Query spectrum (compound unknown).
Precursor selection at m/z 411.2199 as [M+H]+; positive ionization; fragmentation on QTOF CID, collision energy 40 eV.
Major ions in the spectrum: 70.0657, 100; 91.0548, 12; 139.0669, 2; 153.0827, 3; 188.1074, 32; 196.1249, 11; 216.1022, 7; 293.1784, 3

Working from [M+H]+: M = 411.2199 - 1.0073 = 410.2126 Da.
formula_candidates=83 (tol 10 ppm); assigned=C23H27FN4O2; error=+2.0 ppm; rdbe=12
Interpretation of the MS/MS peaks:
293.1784 C15H22FN4O+, loss of C8H6O
216.1022 C13H14NO2+, loss of C10H14FN3
196.1249 C10H15FN3+, loss of C13H13NO2
188.1074 C12H14NO+, loss of C11H14FN3O
91.0548 C7H7+, loss of C16H21FN4O2; benzyl/tropylium
70.0657 C4H8N+, loss of C19H20FN3O2; pyrrolinium (proline/pyrrolidine immonium)
Portions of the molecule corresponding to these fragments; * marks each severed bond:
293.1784 *N1CCCC1C(=O)N1CCCN(c2ncccc2F)CC1
216.1022 *C(=O)C1CCCN1C(=O)Cc1ccccc1
196.1249 *N1CCCN(c2ncccc2F)CC1
188.1074 *C1CCCN1C(=O)Cc1ccccc1
The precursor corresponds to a C23H27FN4O2 species with structure O=C(C1CCCN1C(=O)Cc1ccccc1)N1CCCN(c2ncccc2F)CC1.
